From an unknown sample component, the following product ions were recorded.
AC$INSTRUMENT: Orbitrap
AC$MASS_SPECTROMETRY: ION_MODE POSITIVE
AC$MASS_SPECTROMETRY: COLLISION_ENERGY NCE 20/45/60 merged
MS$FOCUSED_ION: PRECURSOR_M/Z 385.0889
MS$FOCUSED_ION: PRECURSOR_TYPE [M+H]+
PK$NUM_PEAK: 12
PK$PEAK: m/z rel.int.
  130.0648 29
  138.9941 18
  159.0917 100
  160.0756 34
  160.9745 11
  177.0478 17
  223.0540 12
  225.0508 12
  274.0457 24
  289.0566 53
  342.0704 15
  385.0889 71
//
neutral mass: 384.0812
formula: C19H17ClN4OS
rdbe: 13
smiles: Cc1sc2c(c1C)C(c1ccc(Cl)cc1)=NC(CC=O)c1nnc(C)n1-2
name: (+)-JQ-1-aldehyde
